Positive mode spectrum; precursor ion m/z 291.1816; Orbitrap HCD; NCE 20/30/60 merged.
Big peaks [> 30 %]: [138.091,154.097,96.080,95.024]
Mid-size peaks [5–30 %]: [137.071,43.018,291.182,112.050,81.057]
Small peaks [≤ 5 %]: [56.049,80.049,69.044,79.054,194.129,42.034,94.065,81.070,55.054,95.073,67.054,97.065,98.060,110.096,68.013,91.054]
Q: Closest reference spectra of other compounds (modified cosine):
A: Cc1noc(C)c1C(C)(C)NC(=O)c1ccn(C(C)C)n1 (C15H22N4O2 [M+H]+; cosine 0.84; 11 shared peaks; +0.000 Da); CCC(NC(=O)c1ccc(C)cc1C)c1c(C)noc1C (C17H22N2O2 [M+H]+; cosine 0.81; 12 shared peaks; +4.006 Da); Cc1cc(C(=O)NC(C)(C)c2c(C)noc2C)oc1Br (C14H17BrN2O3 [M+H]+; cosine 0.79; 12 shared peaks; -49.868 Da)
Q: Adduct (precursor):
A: [M+H]+
Q: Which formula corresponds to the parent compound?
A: C15H22N4O2
Q: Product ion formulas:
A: 154.097 C7H12N3O+; 138.091 C8H12NO+; 137.071 C7H9N2O+; 112.050 C4H6N3O+; 96.080 C6H10N+; 95.024 C4H3N2O+; 80.049 C5H6N+; 56.049 C3H6N+
Q: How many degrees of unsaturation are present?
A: 7
Q: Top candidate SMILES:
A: Cc1noc(C)c1C(C)(C)NC(=O)c1cnn(C(C)C)c1
